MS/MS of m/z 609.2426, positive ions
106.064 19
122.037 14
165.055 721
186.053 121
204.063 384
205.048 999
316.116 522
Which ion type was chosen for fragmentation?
[2M+Na]+
Give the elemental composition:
C15H19NO5
Assign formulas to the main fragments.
316.116 C15H19NNaO5+, 204.063 C9H11NNaO3+, 186.053 C9H9NNaO2+, 165.055 C9H9O3+
Functional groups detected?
carboxylic acid; amide; methoxy; benzene ring
Write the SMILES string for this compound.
COc1ccc(C(=O)NC2(C(=O)O)CCCC2)c(OC)c1
Instrument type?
Bruker timsTOF Pro 2
CE:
60 eV
Collision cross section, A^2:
250.0
